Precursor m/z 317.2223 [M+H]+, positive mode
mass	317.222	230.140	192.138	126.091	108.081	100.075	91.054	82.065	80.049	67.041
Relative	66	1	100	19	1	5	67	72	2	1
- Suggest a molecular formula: C19H28N2O2
- Product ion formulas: 192.138 C12H18NO+; 126.091 C7H12NO+; 100.075 C5H10NO+; 91.054 C7H7+; 82.065 C5H8N+
- RDBE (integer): 7
- Substructures: amide; secondary amine; benzene ring; pyrrolidine
- SMILES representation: O=C(CCC1CCNC1)N1CCC(COCc2ccccc2)C1
- Which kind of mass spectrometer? Orbitrap ID-X
- Which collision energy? stepped or merged NCE 15/20/30/60
